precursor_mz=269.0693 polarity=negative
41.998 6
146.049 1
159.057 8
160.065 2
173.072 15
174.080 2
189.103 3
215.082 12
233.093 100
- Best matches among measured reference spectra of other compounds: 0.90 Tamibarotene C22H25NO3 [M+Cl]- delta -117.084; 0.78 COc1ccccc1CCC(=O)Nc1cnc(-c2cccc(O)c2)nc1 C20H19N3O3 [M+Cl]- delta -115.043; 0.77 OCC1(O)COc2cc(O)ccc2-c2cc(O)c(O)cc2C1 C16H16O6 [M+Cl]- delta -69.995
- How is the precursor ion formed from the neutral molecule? [M+Cl]-
- What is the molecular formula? C12H14N2O3
- Which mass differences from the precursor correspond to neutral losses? ClH (hydrogen chloride) to 233.093
- Substructure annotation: carboxylic acid, pyridine
- Resolved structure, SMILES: Cc1nc2onc(C)c2c(C)c1CCC(=O)O
- Instrument: Orbitrap ID-X
- Collision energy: merged NCE 15/20/60
